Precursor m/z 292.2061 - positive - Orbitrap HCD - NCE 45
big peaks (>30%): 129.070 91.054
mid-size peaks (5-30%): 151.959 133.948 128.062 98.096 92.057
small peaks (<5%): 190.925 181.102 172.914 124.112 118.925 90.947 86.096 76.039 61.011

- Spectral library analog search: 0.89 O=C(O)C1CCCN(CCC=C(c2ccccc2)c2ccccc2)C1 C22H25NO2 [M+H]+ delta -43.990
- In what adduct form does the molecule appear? [M+H-H2O]+
- Candidate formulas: C21H27NO (+0.4 ppm), C11H25F2N7O (+1.7 ppm), C18H28FNO2 (-3.3 ppm); 6 CHNOPSFCl formulas within 5 ppm
- Chemical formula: C21H27NO
- Calculated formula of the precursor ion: C21H26N+
- Which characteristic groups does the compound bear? alcohol; tertiary amine; benzene ring; piperidine
- Candidate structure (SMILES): C(CCC(O)(c1ccccc1)c1ccccc1)N1CCCCC1
- What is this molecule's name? Diphenidol
